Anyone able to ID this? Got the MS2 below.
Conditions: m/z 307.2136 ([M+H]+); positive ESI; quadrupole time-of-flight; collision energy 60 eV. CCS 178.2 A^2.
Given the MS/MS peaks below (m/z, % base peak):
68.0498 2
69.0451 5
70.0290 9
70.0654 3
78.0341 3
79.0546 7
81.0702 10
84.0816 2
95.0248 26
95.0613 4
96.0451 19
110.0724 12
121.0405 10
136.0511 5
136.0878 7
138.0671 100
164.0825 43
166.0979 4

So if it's [M+H]+, the molecule itself is 307.2136 - 1.0073 = 306.2063 Da.
Q: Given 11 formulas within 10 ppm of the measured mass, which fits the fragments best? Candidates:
C9H26N10S +0.2 ppm, 87%
C13H27FN4O3 -1.3 ppm, 93%
C16H26N4O2 +2.4 ppm, 100%
C14H31N2O3P -3.0 ppm, 80%
C11H27ClN8 +5.2 ppm, 81%
best_formula=C16H26N4O2 ppm_error=+2.4 rdbe=6
Fragment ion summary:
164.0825 C8H10N3O+, loss of C8H17NO
138.0671 C6H8N3O+, loss of C10H19NO
121.0405 C6H5N2O+, loss of C10H22N2O
110.0724 C5H8N3+, loss of C11H19NO2
96.0451 C5H6NO+, loss of C11H21N3O
95.0248 C4H3N2O+, loss of C12H24N2O
81.0702 C6H9+, loss of C10H18N4O2
Substructure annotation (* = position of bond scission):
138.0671 *N(*)c1nccc(OCC)n1
121.0405 *c1nccc(OCC)n1
95.0248 *Oc1ccnc(*)n1
The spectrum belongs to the C16H26N4O2 compound CCOc1ccnc(N2CCN(CCC3CCCO3)CC2)n1.
No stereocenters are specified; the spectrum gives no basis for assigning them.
